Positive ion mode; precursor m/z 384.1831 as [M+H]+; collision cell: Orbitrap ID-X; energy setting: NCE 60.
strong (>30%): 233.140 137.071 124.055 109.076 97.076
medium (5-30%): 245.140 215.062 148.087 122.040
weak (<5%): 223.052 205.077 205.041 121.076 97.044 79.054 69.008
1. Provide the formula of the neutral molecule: C20H22FN5O2
2. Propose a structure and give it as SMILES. C(C(=O)Nc1cccc(F)c1)n1c(-n2nc(C)cc2C)nc(CCC)cc1=O
